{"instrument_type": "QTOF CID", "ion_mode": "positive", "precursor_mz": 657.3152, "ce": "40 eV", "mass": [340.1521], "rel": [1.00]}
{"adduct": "[2M+Na]+", "neutral_mass": "317.1627", "formula": "C18H23NO4", "fragments": "340.1521 C18H23NNaO4+", "rdbe": "8"}
